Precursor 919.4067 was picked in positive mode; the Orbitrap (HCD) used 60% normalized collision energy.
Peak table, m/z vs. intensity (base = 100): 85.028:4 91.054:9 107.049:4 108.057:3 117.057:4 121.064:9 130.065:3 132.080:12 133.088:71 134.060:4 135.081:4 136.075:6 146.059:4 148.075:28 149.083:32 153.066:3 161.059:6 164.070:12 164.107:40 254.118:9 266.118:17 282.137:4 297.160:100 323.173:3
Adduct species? [M+H]+
Suggest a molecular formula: C46H58N6O14
Structural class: Organic acids and derivatives > Carboxylic acids and derivatives > Amino acids, peptides, and analogues
Give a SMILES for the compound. c1cc2ccc1Oc1cc(ccc1OC1OC(CO)C(O)C(O)C1O)CC1C(=O)NC(C)C(=O)NC(C)C(=O)N(C)C(Cc3ccc(OC)cc3)C(=O)NC(C)C(=O)N(C)C(C2)C(=O)N1C
Which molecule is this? RA-XII
